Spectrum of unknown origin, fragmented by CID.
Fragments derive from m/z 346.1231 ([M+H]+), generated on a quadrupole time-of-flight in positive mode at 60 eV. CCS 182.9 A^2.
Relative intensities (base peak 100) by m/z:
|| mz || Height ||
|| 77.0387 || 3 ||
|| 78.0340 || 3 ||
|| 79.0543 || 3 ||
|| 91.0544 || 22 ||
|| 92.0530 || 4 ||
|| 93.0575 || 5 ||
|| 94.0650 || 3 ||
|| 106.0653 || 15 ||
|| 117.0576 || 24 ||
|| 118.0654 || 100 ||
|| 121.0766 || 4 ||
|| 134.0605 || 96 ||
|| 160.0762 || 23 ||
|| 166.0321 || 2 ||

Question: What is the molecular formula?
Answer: C17H19N3O3S
Question: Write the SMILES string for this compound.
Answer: CC(=O)N1CCc2cc(S(=O)(=O)NCCc3ccccn3)ccc21
